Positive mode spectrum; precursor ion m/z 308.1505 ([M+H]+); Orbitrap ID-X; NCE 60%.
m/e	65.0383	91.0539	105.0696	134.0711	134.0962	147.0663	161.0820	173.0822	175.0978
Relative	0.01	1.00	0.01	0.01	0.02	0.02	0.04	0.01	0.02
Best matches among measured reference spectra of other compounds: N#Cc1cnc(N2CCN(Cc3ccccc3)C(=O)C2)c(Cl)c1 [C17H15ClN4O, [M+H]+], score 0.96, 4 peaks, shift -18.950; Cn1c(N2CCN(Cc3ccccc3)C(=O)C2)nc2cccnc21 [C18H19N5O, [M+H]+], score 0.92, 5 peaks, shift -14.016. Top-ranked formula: C17H17N5O. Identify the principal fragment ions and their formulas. 161.0820 C8H9N4+, 91.0539 C7H7+. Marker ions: 91.0539 = benzyl/tropylium. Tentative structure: O=C1CN(c2nccn3nccc23)CCN1Cc1ccccc1.
